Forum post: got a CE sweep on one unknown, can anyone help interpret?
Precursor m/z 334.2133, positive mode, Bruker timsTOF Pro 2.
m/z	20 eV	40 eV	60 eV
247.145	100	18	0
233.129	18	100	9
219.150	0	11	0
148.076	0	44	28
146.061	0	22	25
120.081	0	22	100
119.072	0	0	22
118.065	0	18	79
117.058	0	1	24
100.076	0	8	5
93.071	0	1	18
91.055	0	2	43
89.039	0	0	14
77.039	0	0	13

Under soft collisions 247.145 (C14H19N2O2+) leads; under hard collisions 120.081 (C8H10N+) leads.
ADDUCT	[M+H]+
FORMULA	C18H27N3O3
SMILES	Cc1ccc(C(=O)N2CCOCC2)cc1NCC(=O)N(CC)CC
